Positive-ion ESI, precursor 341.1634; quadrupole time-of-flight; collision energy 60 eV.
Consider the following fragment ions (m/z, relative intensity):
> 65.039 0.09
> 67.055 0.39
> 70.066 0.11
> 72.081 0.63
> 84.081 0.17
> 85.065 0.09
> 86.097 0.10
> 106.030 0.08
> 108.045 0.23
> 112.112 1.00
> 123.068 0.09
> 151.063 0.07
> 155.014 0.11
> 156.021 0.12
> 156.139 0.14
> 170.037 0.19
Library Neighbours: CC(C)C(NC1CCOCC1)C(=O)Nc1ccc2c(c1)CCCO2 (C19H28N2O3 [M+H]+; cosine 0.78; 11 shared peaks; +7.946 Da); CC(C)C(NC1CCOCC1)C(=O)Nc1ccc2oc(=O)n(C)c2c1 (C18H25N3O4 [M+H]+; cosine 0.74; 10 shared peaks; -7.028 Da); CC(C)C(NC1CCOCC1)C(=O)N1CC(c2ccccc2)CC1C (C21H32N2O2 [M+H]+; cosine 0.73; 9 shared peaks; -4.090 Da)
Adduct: [M+H]+
Candidate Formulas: C14H26ClFN2O4 (-1.1 ppm), C14H28O7S (+1.6 ppm), C17H25ClN2O3 (+2.2 ppm), C21H25O2P (-9.1 ppm); 49 CHNOPSFCl formulas within 10 ppm
Formula: C17H25ClN2O3
Fragments: 170.037 C8H9ClNO+; 112.112 C7H14N+; 108.045 C6H6NO+; 72.081 C4H10N+; 67.055 C5H7+
Rdbe: 6
Smiles: COc1ccc(NC(=O)C(NC2CCOCC2)C(C)C)cc1Cl
Name: N-(3-chloro-4-methoxyphenyl)-3-methyl-2-[(oxan-4-yl)amino]butanamide
